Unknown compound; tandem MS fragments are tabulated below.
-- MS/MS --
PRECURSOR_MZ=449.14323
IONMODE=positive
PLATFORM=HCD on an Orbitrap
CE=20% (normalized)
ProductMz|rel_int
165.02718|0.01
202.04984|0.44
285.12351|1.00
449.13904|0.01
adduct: [M+H]+
formula: C21H19F3N4O4
smiles: O=C(c1ccc(N2C(=O)CCC2=O)cc1)N1CCC(Oc2nccc(C(F)(F)F)n2)CC1
